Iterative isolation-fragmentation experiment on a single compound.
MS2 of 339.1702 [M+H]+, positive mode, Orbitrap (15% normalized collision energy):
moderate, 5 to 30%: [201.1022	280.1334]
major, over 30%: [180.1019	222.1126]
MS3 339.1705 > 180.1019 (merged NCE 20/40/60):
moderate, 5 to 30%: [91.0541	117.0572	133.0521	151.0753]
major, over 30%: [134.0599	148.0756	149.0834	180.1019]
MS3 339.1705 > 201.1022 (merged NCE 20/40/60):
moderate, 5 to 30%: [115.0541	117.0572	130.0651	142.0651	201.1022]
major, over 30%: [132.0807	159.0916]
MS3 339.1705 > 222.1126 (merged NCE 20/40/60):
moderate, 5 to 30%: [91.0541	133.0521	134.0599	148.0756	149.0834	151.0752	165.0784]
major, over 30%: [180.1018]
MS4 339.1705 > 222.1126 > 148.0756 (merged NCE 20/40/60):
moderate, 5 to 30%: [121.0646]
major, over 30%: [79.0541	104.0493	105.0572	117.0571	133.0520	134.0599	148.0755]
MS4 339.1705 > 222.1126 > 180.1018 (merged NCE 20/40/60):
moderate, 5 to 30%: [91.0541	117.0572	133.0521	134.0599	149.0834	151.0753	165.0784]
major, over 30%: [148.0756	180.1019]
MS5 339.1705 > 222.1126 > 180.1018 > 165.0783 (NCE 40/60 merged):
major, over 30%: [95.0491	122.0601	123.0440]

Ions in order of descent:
C20H23N2O3+ -(C10H9NO)-> C10H14NO2+
C20H23N2O3+ -(C8H10O2)-> C12H13N2O+
C20H23N2O3+ -(C8H7N)-> C12H16NO3+ -(C3H6O2)-> C9H10NO+
C20H23N2O3+ -(C8H7N)-> C12H16NO3+ -(C2H2O)-> C10H14NO2+ -(CH3)-> C9H11NO2+
formula	C20H22N2O3
smiles	COc1cccc(C(CNC(C)=O)c2c[nH]c3ccccc23)c1OC
